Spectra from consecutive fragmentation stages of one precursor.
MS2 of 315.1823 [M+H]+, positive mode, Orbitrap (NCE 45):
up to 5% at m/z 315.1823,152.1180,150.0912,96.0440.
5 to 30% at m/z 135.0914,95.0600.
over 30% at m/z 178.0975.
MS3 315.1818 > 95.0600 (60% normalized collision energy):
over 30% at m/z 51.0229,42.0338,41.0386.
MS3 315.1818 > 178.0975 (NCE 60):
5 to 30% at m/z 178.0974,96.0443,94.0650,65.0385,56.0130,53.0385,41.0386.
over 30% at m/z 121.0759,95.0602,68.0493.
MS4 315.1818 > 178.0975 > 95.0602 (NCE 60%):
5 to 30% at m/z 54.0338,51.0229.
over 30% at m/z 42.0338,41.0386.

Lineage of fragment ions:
C17H23N4O2+ -(C12H16N2O2)-> C5H7N2+
C17H23N4O2+ -(C8H11NO)-> C9H12N3O+ -(C4H5NO)-> C5H7N2+
Q: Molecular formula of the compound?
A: C17H22N4O2
Q: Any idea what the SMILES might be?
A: c1nn(CC2CN(C(=O)Nc3ccc(OCC)cc3)C2)cc1C
Q: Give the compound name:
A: N-(4-ethoxyphenyl)-3-[(4-methyl-1H-pyrazol-1-yl)methyl]azetidine-1-carboxamide
